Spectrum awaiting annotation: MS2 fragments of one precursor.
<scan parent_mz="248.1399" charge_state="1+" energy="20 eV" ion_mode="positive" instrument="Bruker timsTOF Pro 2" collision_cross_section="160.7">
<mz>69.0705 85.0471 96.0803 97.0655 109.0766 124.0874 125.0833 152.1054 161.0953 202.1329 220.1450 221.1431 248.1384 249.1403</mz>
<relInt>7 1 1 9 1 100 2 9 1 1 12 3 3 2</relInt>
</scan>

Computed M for [M+H-NH3]+: 248.1399 + 16.0193 = 264.1592
Q: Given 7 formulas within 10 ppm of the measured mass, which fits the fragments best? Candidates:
C13H20N4O2 +2.1 ppm, 96%
C10H21FN4O3 -2.3 ppm, 96%
C11H25N2O3P -4.2 ppm, 95%
Result: C13H20N4O2 (+2.1 ppm, RDBE 6). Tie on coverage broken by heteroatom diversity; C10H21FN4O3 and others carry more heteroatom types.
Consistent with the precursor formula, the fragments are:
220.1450 C12H18N3O+, loss of carbon monoxide (CO)
152.1054 C9H14NO+, loss of C4H4N2O
124.0874 C6H10N3+, loss of C7H8O2
97.0655 C6H9O+, loss of C7H9N3O
69.0705 C5H9+, loss of C8H9N3O2
The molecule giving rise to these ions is CC(Cn1cccn1)(NC(=O)C1CCCC1)C(N)=O (C13H20N4O2).
